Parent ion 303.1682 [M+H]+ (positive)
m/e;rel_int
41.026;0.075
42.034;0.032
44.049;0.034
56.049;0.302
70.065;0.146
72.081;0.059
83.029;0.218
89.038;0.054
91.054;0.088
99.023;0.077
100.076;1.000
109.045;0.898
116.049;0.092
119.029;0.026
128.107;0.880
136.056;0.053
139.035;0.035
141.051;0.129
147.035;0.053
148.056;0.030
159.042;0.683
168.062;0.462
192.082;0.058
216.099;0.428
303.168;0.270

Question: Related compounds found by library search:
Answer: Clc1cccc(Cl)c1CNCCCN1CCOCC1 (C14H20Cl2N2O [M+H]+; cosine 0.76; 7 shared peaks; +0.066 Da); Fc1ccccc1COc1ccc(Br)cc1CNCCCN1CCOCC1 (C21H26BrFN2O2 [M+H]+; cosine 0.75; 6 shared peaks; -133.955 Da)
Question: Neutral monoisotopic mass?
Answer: 302.1606
Question: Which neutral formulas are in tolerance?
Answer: C15H21F3N2O (+1.1 ppm), C13H18N8O (+1.9 ppm), C12H22F4N2O2 (-2.7 ppm), C13H26F3O2P (-4.4 ppm); 12 CHNOPSFCl formulas within 5 ppm
Question: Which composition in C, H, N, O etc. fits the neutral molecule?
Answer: C15H21F3N2O
Question: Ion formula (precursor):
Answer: C15H22F3N2O+
Question: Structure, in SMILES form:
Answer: FC(F)(F)c1ccccc1CNCCCN1CCOCC1
Question: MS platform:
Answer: Orbitrap ID-X, MSn scans merged into one pseudo-MS2
Question: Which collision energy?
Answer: stepped or merged NCE 20/30/40/60
